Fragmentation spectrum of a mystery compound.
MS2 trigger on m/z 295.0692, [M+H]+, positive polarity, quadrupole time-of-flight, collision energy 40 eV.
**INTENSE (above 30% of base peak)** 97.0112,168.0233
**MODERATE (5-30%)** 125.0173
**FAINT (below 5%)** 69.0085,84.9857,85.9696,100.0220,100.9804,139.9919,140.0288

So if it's [M+H]+, the molecule itself is 295.0692 - 1.0073 = 294.0619 Da.
59 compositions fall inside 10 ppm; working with C12H14N4OS2 (+3.5 ppm; RDBE 8).
Here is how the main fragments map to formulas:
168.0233 C6H6N3OS+, loss of C6H9NS
125.0173 C5H5N2S+, loss of C7H10N2OS
97.0112 C5H5S+, loss of C7H10N4OS
Fragment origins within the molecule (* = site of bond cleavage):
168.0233 *C(=O)Nc1nnc(C2CC2)s1
125.0173 *c1nnc(C2CC2)s1
97.0112 *Cc1cccs1
The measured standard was 1-(5-cyclopropyl-1,3,4-thiadiazol-2-yl)-3-methyl-3-[(thiophen-2-yl)methyl]urea (C12H14N4OS2), SMILES CN(Cc1cccs1)C(=O)Nc1nnc(C2CC2)s1.
